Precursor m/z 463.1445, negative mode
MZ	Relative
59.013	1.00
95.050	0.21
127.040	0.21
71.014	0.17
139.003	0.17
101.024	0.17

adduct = [M-H]-
neutral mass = 464.1530
candidate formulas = C17H29F4N2O4PS (-0.9 ppm), C19H28O13 (-2.6 ppm), C15H24F4N4O8 (-2.7 ppm), C13H25F4N8O2PS (+4.9 ppm); 145 CHNOPSFCl formulas within 5 ppm
formula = C19H28O13
fragments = 139.003 C6H3O4-; 127.040 C6H7O3-; 101.024 C4H5O3-; 95.050 C6H7O-; 71.014 C3H3O2-; 59.013 C2H3O2-
diagnostic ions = 59.013 = acetate or sugar cross-ring ion
rdbe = 6
class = Terpene glycosides
np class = Terpenoids / Monoterpenoids / Secoiridoid monoterpenoids
groups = carboxylic acid, ester, alcohol, methoxy, glycoside
smiles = COC(=O)C1=COC(OC2OC(CO)C(O)C(O)C2O)C(C(C)OC(C)=O)C1CC(=O)O
name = Diderroside
main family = Rubiaceae
instrument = Orbitrap ID-X
collision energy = NCE 60
